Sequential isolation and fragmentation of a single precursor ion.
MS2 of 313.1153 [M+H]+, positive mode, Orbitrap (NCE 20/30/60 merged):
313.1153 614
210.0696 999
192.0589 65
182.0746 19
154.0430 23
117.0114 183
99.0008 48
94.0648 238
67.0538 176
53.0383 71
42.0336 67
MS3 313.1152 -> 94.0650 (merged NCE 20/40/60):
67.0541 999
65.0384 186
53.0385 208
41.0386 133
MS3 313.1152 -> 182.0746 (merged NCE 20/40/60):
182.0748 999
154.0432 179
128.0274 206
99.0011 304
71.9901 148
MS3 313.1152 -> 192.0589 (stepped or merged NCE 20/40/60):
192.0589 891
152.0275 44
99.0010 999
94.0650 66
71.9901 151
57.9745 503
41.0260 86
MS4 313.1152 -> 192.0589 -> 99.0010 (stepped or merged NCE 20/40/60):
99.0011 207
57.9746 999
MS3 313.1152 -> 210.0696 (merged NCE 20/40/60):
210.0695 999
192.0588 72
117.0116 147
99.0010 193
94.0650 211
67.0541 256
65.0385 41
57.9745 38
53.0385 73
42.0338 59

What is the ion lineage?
C13H21N4OS2+ -(C7H13N3OS2)-> C6H8N+
C13H21N4OS2+ -(C5H9NOS)-> C8H12N3S+
C13H21N4OS2+ -(C4H11NOS)-> C9H10N3S+ -(C6H7N)-> C3H3N2S+
C13H21N4OS2+ -(C4H9NS)-> C9H12N3OS+
1. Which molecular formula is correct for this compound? C13H20N4OS2
2. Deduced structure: Cc1nnc(N2CCCC(C(=O)N3CCSCC3)C2)s1
